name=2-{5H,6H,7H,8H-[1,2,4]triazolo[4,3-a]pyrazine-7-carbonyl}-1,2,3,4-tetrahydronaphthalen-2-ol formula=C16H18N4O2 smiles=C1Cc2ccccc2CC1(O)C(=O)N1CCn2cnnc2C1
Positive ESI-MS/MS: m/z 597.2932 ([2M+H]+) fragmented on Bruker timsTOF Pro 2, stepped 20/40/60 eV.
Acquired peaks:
x <- c(299.1511, 151.0618, 125.0826, 281.1401, 153.0777)
ab <- c(100, 10, 6, 6, 5)
ann <- c("C16H19N4O2+", "C6H7N4O+", "C5H9N4+", "C16H17N4O+", "C6H9N4O+")
Collision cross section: 232.2
